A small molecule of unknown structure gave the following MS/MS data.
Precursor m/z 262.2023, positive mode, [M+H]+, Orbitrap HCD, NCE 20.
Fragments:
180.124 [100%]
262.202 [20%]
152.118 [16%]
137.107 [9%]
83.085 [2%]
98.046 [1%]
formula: C14H23N5
smiles: C1CCC(n2nnnc2N2CCC(C3CC3)C2)CC1
